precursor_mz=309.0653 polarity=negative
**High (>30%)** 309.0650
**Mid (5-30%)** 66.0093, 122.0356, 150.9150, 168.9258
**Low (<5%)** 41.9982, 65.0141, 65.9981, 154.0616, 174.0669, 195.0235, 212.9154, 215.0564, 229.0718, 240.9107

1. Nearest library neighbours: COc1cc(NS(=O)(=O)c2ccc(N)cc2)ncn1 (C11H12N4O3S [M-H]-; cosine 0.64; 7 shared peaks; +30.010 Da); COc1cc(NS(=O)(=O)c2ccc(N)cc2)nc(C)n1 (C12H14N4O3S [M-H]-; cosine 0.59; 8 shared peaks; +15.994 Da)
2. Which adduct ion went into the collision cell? [M-H]-
3. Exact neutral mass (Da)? 310.0736
4. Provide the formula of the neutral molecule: C12H14N4O4S
5. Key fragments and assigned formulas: 154.0616 C6H8N3O2-; 122.0356 C5H4N3O-
6. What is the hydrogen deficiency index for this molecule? 8
7. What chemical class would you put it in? Benzene and substituted derivatives / Benzenesulfonamides
8. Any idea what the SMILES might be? COc1cc(NS(=O)(=O)c2ccc(N)cc2)nc(OC)n1
9. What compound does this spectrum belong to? sulfadimethoxine
10. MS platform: Orbitrap ID-X
11. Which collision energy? stepped or merged NCE 20/45/60
